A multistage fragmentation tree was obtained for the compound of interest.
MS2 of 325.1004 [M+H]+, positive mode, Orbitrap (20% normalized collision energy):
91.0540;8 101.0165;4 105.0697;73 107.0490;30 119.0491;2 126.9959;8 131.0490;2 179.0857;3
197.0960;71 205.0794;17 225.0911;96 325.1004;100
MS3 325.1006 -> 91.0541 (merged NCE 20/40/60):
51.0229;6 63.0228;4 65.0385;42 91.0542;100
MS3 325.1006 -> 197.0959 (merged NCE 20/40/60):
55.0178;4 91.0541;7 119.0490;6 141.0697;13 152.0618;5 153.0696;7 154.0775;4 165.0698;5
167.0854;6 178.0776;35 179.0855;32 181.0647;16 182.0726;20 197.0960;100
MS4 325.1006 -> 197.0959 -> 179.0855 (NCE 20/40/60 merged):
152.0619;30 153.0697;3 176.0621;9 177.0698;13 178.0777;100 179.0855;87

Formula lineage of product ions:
C18H17N2O2S+ -(C11H10N2O2S)-> C7H7+
C18H17N2O2S+ -(C4H4N2OS)-> C14H13O+ -(H2O)-> C14H11+
{"formula": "C18H16N2O2S", "smiles": "O=C(Nc1nccs1)c1ccccc1OCCc1ccccc1", "name": "2-(2-phenylethoxy)-N-(1,3-thiazol-2-yl)benzamide"}
